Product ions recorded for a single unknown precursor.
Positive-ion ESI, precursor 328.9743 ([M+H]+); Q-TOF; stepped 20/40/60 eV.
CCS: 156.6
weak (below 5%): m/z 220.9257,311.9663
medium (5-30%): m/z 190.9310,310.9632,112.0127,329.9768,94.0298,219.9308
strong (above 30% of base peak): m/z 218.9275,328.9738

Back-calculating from [M+H]+, 328.9743 - 1.0073 yields a neutral mass of 327.9670 Da.
Allowing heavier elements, C12H7BrF2N2O2 fits at +3.4 ppm (RDBE 9).
The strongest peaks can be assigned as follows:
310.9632 C12H6BrF2N2O+, loss of water (H2O)
218.9275 C7H2BrF2O+, loss of C5H6N2O
190.9310 C6H2BrF2+, loss of C6H6N2O2
112.0127 C6H2F2+, loss of C6H6BrN2O2
Rough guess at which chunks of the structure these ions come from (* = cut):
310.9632 *c1cccnc1NC(=O)c1cc(F)c(F)cc1Br
218.9275 *C(=O)c1cc(F)c(F)cc1Br
190.9310 *c1cc(F)c(F)cc1Br
112.0127 *c1cc(F)c(F)cc1*
ID: O=C(Nc1ncccc1O)c1cc(F)c(F)cc1Br  FORMULA: C12H7BrF2N2O2
